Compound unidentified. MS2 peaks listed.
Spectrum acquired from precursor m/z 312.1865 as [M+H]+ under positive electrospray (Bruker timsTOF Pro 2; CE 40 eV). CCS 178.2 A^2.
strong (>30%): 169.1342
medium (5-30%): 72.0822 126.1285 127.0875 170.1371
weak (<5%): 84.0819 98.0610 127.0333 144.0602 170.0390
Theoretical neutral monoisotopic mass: 311.1780. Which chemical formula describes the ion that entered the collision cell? C14H26N5OS+. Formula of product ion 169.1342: C9H17N2O+. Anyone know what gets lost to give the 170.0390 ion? C8H18N2. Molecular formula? C14H25N5OS. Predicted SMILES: C(C)C(CNC(=O)Nc1nnc(C(C)C)s1)N1CCCC1. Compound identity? 3-[5-(propan-2-yl)-1,3,4-thiadiazol-2-yl]-1-[2-(pyrrolidin-1-yl)butyl]urea.
